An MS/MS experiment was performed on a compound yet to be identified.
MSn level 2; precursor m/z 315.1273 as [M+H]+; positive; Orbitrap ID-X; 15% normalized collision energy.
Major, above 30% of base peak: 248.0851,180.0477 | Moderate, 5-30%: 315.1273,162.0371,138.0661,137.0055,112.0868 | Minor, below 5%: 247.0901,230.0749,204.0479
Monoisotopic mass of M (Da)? 314.1201. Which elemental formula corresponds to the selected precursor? C16H19N4OS+. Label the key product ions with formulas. 248.0851 C12H14N3OS+, 247.0901 C13H15N2OS+, 180.0477 C9H10NOS+, 162.0371 C9H8NS+, 138.0661 C6H8N3O+, 137.0055 C7H5OS+, 112.0868 C5H10N3+. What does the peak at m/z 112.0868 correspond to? C5H10N3+. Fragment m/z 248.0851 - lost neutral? C4H5N. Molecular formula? C16H18N4OS. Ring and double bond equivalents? 10. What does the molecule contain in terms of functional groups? amide, thiophene, pyrazole. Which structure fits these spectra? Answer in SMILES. O=C(CC(c1ccsc1)n1cccc1)NCCn1cccn1. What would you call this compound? N-[2-(1H-pyrazol-1-yl)ethyl]-3-(1H-pyrrol-1-yl)-3-(thiophen-3-yl)propanamide.
